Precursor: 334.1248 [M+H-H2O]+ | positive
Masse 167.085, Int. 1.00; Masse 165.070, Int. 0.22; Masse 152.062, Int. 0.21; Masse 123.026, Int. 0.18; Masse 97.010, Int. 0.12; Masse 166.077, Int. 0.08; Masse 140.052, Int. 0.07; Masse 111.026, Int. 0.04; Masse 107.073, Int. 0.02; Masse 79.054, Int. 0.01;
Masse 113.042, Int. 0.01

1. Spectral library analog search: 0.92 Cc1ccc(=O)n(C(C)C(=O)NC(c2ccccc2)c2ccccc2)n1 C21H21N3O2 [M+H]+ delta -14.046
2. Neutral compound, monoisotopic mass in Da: 351.1293
3. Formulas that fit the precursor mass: C18H19F2NO4 (-0.4 ppm), C14H18FN7OS (+0.9 ppm), C12H20F2N5O3P (+2.6 ppm), C21H21NO2S (-3.5 ppm); 35 CHNOPSFCl formulas within 5 ppm
4. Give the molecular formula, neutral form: C21H21NO2S
5. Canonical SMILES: Cc1ccsc1C(O)CNC(=O)C(c1ccccc1)c1ccccc1
6. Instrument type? Orbitrap ID-X
7. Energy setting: 60% (normalized)
